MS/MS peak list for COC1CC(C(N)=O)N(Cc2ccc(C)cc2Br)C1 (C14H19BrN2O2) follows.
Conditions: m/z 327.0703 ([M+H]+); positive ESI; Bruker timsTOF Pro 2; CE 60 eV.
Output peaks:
{"data": {"182.9812": [100, "C8H8Br+"],"104.0632": [64, "C8H8+"],"103.0552": [30, "C8H7+"],"78.0477": 20,"77.0402": [6, "C6H5+"]}}
